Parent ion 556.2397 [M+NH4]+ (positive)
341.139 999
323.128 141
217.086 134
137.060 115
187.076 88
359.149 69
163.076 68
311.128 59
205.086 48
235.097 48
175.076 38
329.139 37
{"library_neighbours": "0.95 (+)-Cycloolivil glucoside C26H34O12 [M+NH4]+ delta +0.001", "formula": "C26H34O12", "fragments": "341.139 C20H21O5+, 323.128 C20H19O4+, 217.086 C13H13O3+", "class": "Lignans, neolignans and related compounds / Lignan glycosides", "np_class": "Shikimates and Phenylpropanoids / Lignans / Furanoid lignans", "smiles": "COc1cc(CC2(O)COC(c3ccc(OC4OC(CO)C(O)C(O)C4O)c(OC)c3)C2CO)ccc1O", "name": "Olivil 4'-O-beta-D-glucopyranoside", "reported_from": "Eucommia ulmoides, Cerbera manghas", "instrument": "Orbitrap ID-X", "collision_energy": "15% (normalized)"}
